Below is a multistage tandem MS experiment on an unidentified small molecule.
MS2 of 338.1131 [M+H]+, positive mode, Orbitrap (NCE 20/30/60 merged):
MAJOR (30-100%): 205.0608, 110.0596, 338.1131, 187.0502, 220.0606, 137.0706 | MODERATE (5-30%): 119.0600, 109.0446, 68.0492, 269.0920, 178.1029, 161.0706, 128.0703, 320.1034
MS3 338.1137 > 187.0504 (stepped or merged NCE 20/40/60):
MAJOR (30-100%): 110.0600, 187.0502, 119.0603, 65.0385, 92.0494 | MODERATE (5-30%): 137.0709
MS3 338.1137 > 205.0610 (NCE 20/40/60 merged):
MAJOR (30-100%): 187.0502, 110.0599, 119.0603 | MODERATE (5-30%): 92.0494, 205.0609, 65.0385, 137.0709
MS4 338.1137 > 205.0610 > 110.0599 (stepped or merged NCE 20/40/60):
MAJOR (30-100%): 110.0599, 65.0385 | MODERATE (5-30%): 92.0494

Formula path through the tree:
C18H16N3O4+ -(C8H9NO2)-> C10H7N2O2+
1. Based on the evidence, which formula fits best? C18H15N3O4
2. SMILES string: Cc1ccc2ncc(C(=O)Nc3ccc4c(c3)OCCO4)c(=O)n2c1
